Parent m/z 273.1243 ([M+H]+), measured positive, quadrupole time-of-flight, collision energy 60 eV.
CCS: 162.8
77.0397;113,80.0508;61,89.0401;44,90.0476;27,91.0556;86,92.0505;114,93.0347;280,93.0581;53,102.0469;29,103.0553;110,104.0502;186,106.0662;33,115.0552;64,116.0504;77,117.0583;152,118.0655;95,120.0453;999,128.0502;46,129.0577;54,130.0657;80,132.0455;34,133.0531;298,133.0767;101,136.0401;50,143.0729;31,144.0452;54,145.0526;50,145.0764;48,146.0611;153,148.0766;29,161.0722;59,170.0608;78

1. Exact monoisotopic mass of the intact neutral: 272.1161
2. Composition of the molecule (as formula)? C15H16N2O3
3. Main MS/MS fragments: 146.0611 C9H8NO+, 133.0531 C8H7NO+, 120.0453 C7H6NO+, 104.0502 C7H6N+, 93.0347 C6H5O+
4. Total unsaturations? 9
5. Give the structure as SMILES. Cc1nc(C)c(C(=O)N2c3ccccc3OCC2C)o1
